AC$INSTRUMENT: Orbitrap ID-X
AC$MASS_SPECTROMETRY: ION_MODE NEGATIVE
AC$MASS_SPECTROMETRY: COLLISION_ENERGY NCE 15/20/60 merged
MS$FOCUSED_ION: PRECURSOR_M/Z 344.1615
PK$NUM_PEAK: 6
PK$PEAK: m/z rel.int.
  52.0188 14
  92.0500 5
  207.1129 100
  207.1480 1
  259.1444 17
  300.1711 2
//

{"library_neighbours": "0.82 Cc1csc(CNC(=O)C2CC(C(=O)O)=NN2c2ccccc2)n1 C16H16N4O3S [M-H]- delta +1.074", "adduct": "[M-H]-", "neutral_mass": "345.1689", "formula": "C18H23N3O4", "fragments": "259.1444 C15H19N2O2-; 207.1129 C11H15N2O2-; 92.0500 C6H6N-; 52.0188 C3H2N-", "smiles": "CC1(C)CC(NC(=O)C2CC(C(=O)O)=NN2c2ccccc2)CCO1"}
